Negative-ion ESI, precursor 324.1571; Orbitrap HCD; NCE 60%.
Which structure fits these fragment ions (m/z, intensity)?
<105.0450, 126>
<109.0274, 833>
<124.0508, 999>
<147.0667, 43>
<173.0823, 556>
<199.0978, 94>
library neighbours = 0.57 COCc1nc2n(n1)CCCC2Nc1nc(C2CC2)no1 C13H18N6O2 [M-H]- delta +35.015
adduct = [M-H]-
neutral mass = 325.1651
candidate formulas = C11H19F4N7 (+1.8 ppm), C8H20F5N7O (-1.8 ppm), C15H23N3O5 (+1.9 ppm), C16H19N7O (-2.3 ppm), C13H28NO6P (-3.2 ppm); 16 CHNOPSFCl formulas within 5 ppm
formula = C16H19N7O
groups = methoxy, piperazine, pyrimidine
smiles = COc1cc(N2CCN(c3ncnc4cc(C)[nH]c34)CC2)ncn1
